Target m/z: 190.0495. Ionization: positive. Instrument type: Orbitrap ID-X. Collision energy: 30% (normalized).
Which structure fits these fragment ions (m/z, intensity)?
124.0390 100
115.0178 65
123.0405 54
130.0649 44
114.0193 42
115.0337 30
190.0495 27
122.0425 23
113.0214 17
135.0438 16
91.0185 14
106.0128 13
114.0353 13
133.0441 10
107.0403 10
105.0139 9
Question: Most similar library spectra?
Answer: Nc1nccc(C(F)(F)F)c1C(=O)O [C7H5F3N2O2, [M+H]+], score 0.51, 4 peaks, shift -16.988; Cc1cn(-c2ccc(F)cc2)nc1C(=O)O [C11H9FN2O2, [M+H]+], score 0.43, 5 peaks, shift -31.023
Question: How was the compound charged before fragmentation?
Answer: [M+H]+
Question: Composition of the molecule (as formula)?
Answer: C10H7NO3
Question: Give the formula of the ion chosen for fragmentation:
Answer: C10H8NO3+
